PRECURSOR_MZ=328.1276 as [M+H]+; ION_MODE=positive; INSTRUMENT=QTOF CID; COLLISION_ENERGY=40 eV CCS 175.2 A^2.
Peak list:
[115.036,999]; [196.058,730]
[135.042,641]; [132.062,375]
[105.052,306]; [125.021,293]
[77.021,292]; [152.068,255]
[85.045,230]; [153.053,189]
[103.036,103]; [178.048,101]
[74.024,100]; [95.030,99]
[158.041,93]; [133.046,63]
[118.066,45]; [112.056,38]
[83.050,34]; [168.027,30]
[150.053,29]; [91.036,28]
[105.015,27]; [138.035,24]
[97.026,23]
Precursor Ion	C15H17F3N3O2+
Fragments	135.042 C6H6F3+, 132.062 C6H8F2N+, 125.021 C4H4F3O+, 115.036 C6H5F2+, 105.052 C5H7F2+
Formula	C15H16F3N3O2
Rdbe	8
Smiles	FC(F)(F)C1(O)CCN(c2nc(-c3ccc(C)cc3)no2)CC1
